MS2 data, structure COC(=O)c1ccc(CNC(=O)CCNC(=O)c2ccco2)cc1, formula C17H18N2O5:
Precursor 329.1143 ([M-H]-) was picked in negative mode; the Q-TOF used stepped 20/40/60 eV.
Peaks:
**moderate (5–30 %)** 135.045	104.051
**intense (> 30 %)** 329.115	261.088	218.082	206.082	148.040	110.025
CCS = 182.6
